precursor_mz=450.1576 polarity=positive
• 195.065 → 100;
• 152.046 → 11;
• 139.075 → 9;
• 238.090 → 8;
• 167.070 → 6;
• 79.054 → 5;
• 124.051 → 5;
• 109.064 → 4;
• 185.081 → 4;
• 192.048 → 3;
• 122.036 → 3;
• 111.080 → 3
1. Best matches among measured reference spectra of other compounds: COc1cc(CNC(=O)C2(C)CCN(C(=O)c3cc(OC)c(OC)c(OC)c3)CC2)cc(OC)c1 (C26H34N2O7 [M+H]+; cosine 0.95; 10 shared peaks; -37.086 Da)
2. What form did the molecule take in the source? [M+H]+
3. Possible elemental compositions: C22H27NO7S (-1.1 ppm), C12H29Cl2N9O3S (+2.7 ppm), C18H29ClN3O6P (+4.6 ppm); 112 CHNOPSFCl formulas within 5 ppm
4. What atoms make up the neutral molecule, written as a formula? C22H27NO7S
5. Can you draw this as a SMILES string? CCOC(=O)c1c(NC(=O)c2cc(OC)c(OC)c(OC)c2)sc2c1CC(C)(C)OC2
6. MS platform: Orbitrap ID-X
7. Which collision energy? stepped or merged NCE 20/30/60
